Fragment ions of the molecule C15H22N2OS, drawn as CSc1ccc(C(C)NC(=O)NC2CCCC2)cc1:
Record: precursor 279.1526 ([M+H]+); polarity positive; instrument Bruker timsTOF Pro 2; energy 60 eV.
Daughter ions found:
| peak_mz | abundance | label |
| :--- | :--- | :--- |
| 77.040 | 0.268 |  |
| 91.054 | 0.172 | C7H7+ |
| 104.062 | 1.000 | C8H8+ |
| 135.028 | 0.651 | C8H7S+ |
| 136.035 | 0.203 | C8H8S+ |
| 137.044 | 0.066 | C8H9S+ |
| 152.067 | 0.077 | C9H12S+ |
Collision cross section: 168.4
